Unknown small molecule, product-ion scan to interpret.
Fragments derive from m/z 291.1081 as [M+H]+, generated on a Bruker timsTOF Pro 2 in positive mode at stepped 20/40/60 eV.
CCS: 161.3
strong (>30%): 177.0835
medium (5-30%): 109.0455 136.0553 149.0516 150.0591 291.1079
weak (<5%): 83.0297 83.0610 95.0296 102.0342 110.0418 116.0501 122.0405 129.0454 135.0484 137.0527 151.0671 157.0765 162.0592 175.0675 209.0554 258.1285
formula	C14H15FN4S
smiles	c1cc(F)c2nc(CSc3nccn3C)n(CC)c2c1
